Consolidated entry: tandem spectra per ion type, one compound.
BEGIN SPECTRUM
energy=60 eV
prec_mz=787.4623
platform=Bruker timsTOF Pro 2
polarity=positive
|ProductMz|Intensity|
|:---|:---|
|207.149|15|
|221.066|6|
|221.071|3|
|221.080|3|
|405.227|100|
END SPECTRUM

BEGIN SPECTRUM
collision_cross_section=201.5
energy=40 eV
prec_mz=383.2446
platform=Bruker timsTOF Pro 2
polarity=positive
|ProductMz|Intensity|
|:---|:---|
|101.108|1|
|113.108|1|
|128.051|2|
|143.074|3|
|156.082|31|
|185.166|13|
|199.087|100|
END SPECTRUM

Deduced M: 382.2365 from 787.4623 as [2M+Na]+; 382.2373 from 383.2446 as [M+H]+.
Neutral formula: C22H30N4O2
Annotated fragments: from the [M+H]+ precursor, 199.087 C12H11N2O+; 185.166 C10H21N2O+; 156.082 C11H10N+
Elucidated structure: CC1CN(C2CCOCC2)CCN1C(=O)NCCc1ccc2ccccc2n1
